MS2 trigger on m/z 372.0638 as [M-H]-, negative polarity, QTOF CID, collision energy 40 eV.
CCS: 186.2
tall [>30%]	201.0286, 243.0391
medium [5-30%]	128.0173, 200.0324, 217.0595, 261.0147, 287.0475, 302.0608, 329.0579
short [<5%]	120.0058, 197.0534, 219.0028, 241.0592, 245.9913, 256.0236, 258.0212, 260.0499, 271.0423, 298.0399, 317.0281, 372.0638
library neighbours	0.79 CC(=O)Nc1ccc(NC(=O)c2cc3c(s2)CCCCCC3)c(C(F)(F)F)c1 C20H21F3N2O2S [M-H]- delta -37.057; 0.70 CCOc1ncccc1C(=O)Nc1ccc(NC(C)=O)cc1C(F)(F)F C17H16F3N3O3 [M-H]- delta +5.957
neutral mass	373.0708
formula	C15H14F3N3O3S
rdbe	9
smiles	COCc1nc(C(=O)Nc2ccc(NC(C)=O)cc2C(F)(F)F)cs1
